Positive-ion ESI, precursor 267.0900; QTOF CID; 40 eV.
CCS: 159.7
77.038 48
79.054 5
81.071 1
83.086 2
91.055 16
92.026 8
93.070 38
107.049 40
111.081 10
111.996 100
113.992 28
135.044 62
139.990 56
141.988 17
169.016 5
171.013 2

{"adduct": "[M+H-H2O]+", "neutral_mass": "284.0928", "formula": "C13H17ClN2O3", "fragments": "139.990 C6H3ClNO+; 135.044 C8H7O2+; 111.996 C5H3ClN+", "groups": "carboxylic acid; amide; pyridine; aryl chloride", "smiles": "N(CC(CC(C)C)C(=O)O)C(=O)c1ccc(Cl)cn1"}
